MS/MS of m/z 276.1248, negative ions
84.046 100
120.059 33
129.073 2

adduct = [M-H]-
candidate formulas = C8H19N7O2S (-0.1 ppm), C15H19NO4 (+2.4 ppm), C13H21F2NOS (+3.2 ppm), C16H20FNS (+7.3 ppm), C6H18F3N7S (+8.8 ppm); 16 CHNOPSFCl formulas within 10 ppm
formula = C15H19NO4
fragments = 120.059 C8H8O-, 84.046 C4H6NO-
smiles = c1cc(OC)c(CCNC(=O)C2(C(=O)O)CC2)cc1C
instrument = Bruker timsTOF Pro 2
collision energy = 60 eV
ccs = 168.2
